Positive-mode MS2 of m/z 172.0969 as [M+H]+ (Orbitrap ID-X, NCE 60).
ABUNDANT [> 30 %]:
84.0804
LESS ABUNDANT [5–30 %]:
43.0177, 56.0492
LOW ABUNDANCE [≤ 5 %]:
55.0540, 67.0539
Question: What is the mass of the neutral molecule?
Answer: 171.0895
Question: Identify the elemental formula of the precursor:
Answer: C8H14NO3+
Question: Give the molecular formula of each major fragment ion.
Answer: 84.0804 C5H10N+; 56.0492 C3H6N+; 43.0177 C2H3O+
Question: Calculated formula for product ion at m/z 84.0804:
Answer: C5H10N+
Question: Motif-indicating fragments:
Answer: 84.0804 = tetrahydropyridinium (piperidine type)
Question: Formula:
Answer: C8H13NO3
Question: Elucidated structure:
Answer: CC(=O)N1CCCCC1C(=O)O
